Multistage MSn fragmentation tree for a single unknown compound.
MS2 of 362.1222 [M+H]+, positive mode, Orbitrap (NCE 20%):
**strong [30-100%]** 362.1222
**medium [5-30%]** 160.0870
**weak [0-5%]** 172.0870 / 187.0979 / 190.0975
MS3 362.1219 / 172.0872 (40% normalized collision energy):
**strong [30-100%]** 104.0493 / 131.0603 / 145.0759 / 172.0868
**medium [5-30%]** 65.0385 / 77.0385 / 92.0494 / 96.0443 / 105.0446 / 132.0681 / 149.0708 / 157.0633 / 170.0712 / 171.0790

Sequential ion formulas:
C17H15F3N5O+, minus C7H5F3N2O gives C10H10N3+
Question: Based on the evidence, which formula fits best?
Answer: C17H14F3N5O
Question: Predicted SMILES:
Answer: Cc1cc2ncc3c(n2n1)CCN(C(=O)c1ccc(C(F)(F)F)nc1)C3
